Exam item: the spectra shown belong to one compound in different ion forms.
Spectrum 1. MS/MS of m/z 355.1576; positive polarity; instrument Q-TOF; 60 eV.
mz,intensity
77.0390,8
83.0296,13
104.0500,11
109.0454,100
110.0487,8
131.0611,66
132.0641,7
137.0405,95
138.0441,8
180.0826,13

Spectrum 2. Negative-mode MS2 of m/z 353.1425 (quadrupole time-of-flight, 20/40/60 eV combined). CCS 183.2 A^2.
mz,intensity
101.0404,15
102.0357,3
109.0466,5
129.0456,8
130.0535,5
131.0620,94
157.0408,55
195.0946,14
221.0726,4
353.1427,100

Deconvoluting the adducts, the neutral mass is 354.1503 from 355.1576 as [M+H]+; 354.1498 from 353.1425 as [M-H]-.
Identify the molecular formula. C19H19FN4O2. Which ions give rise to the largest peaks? from the [M+H]+ precursor, 180.0826 C10H11FNO+; 137.0405 C8H6FO+; 109.0454 C7H6F+; 104.0500 C7H6N+; 77.0390 C6H5+. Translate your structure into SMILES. Cc1ccc(C(=O)NCCNC(=O)Cc2n[nH]c3ccccc23)cc1F.
